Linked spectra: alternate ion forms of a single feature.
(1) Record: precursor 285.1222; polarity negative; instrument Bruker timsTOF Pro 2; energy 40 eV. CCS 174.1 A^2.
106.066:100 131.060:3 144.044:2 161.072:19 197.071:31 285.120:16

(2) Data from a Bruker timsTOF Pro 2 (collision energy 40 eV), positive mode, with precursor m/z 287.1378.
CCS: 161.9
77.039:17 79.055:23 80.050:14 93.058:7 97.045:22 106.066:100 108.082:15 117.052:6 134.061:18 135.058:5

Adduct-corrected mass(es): 286.1295 from 285.1222 as [M-H]-; 286.1305 from 287.1378 as [M+H]+.
formula: C14H17F3N2O
fragments: from the [M-H]- precursor, 161.072 C9H9N2O-, 131.060 C8H7N2-, 106.066 C7H8N-
smiles: O=C(NCC1(C(F)(F)F)CCC1)c1[nH]ccc1C1CC1
